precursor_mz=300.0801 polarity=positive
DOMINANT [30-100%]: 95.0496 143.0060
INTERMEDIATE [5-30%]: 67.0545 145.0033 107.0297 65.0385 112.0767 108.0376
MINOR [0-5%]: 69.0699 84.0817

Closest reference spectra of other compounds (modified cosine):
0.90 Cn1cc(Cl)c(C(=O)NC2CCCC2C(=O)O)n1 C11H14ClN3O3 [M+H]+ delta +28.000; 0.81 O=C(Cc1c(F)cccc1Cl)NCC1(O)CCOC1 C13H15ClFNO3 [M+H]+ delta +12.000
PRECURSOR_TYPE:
[M+H]+
Candidate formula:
C14H15ClFNO3
Parent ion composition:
C14H16ClFNO3+
Fragment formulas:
143.0060 C7H5ClF+; 107.0297 C7H4F+; 95.0496 C6H7O+; 67.0545 C5H7+; 65.0385 C5H5+
Structure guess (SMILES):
O=C(Cc1ccc(F)cc1Cl)NC1CCCC1C(=O)O
MS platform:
Bruker timsTOF Pro 2
CE:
60 eV
CCS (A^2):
162.5
